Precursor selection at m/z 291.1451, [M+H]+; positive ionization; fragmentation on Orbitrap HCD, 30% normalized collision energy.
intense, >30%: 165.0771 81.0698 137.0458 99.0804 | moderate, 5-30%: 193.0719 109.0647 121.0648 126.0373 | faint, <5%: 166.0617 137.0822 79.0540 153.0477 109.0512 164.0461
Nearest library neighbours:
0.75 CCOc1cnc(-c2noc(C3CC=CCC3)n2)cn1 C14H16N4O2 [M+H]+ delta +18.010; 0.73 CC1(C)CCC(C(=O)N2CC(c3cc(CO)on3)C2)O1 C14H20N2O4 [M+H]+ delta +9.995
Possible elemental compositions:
C14H18N4O3 (-0.2 ppm), C11H22ClF3N2O (+1.9 ppm), C9H19ClN8O (+2.7 ppm), C11H19FN4O4 (-4.2 ppm); 11 CHNOPSFCl formulas within 5 ppm
Best-fit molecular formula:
C14H18N4O3
Fragment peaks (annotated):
193.0719 C8H9N4O2+; 165.0771 C7H9N4O+; 137.0458 C5H5N4O+; 99.0804 C6H11O+; 81.0698 C6H9+
Substructure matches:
alcohol
What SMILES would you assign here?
CCOc1cnc(-c2noc(C3(O)CCCCC3)n2)cn1
